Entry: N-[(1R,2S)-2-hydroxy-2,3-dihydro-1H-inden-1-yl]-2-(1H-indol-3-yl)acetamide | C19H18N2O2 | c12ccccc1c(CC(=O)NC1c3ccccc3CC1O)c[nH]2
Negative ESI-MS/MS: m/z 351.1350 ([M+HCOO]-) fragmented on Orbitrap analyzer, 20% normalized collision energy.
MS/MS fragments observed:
305.1294 (999), 44.9977 (54)
